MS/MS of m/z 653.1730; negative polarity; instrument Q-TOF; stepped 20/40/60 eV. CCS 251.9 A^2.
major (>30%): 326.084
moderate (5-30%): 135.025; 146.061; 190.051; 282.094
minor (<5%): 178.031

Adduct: [2M-H]-
Formula: C18H14FNO4
Fragments: 326.084 C18H13FNO4-; 282.094 C17H13FNO2-; 190.051 C10H8NO3-; 146.061 C9H8NO-; 135.025 C8H4FO-
Rdbe: 12
Smiles: c1ccc(F)c2oc(C(=O)Nc3cc(C(=O)O)c(C)cc3C)cc12
Name: 5-(7-fluoro-1-benzofuran-2-amido)-2,4-dimethylbenzoic acid
